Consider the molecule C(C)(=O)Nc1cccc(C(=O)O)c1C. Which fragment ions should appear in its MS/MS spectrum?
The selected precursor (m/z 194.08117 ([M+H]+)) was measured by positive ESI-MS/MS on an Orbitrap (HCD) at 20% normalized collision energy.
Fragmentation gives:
strong (>30%): 176.07035 [C10H10NO2+]
medium (5-30%): 108.08044 [C7H10N+] 134.05971 [C8H8NO+] 194.08096 [C10H12NO3+]
weak (<5%): 148.07540 [C9H10NO+] 150.09107 [C9H12NO+] 152.07031 [C8H10NO2+]
